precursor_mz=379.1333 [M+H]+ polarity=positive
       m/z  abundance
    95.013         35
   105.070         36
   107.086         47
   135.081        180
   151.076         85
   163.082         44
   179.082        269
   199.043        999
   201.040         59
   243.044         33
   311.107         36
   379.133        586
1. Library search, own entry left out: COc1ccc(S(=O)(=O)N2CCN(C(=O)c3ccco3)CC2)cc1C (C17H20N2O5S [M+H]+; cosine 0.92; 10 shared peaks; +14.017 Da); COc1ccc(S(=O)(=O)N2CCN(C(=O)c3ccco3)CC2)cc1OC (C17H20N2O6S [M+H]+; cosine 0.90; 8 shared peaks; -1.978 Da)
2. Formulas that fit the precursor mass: C16H27O6PS (-1.5 ppm), C18H22N2O5S (+2.9 ppm), C19H15FN6O2 (+5.2 ppm), C15H26N2O5S2 (-6.1 ppm); 132 CHNOPSFCl formulas within 10 ppm
3. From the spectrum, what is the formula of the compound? C18H22N2O5S
4. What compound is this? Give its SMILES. COc1ccc(S(=O)(=O)N2CCN(C(=O)c3ccco3)CC2)c(C)c1C
5. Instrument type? Bruker timsTOF Pro 2
6. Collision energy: 20 eV
7. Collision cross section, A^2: 187.2
